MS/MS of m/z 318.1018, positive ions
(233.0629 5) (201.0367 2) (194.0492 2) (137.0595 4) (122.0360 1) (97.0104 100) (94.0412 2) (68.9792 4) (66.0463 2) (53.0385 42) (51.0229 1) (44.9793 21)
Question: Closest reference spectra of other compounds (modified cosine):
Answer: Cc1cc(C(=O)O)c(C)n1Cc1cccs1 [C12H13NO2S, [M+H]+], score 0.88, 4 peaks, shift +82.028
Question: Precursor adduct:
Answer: [M+H]+
Question: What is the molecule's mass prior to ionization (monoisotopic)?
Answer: 317.0946
Question: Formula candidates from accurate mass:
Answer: C14H15N5O2S (-0.4 ppm), C9H15F4N5OS (+3.7 ppm), C9H19NO11 (-4.1 ppm), C7H18ClFN7O2P (+4.1 ppm); 28 CHNOPSFCl formulas within 5 ppm
Question: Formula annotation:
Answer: C14H15N5O2S
Question: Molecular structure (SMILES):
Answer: COc1cc(CNc2nn[nH]n2)ccc1OCc1cccs1
Question: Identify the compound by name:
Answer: N-[[3-methoxy-4-(thiophen-2-ylmethoxy)phenyl]methyl]-2H-tetrazol-5-amine
Question: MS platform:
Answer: Orbitrap ID-X, MSn scans merged into one pseudo-MS2
Question: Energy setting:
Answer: merged NCE 15/20/40/60
